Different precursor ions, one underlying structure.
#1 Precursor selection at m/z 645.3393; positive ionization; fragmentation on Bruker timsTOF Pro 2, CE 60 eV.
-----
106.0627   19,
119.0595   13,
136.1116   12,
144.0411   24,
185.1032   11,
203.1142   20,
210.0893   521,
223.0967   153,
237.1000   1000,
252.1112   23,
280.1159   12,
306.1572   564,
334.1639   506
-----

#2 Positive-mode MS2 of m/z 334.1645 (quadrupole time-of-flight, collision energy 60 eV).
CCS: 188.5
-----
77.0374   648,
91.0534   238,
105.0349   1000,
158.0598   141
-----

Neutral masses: 311.1750 from 645.3393 as [2M+Na]+; 311.1753 from 334.1645 as [M+Na]+.
{"formula": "C17H21N5O", "fragments": "from the [2M+Na]+ precursor, 334.1639 C17H21N5NaO+, 210.0893 C12H13NNaO+", "smiles": "O=C(NC1(c2nnn(CC3CC3)n2)CCCC1)c1ccccc1", "name": "N-{1-[2-(cyclopropylmethyl)-2H-1,2,3,4-tetrazol-5-yl]cyclopentyl}benzamide"}
